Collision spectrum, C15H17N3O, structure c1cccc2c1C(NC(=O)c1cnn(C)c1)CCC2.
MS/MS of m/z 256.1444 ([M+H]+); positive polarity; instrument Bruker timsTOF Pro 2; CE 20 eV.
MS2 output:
84.067 6
109.041 10
126.067 62
131.086 100
CCS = 158.7
